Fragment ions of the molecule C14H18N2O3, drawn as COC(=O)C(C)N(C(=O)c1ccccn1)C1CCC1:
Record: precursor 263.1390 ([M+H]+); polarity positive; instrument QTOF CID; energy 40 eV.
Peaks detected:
Large [30-100%]: 78.034 [C5H4N+] / 106.029 [C6H4NO+] / 149.071 [C8H9N2O+]
Medium [5-30%]: 105.045 [C6H5N2+] / 131.061 [C8H7N2+]
Small [0-5%]: 163.088 [C9H11N2O+]
